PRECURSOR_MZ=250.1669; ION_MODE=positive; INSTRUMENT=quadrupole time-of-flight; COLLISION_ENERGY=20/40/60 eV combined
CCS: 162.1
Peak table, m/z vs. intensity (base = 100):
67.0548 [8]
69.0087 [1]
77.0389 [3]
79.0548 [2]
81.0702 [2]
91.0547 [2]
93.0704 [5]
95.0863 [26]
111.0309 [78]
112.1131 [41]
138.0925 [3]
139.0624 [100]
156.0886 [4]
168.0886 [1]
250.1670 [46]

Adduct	[M+H]+
Formula	C12H19N5O
Smiles	CCn1cc(NC(=O)N2CC3(CCCC3)C2)nn1
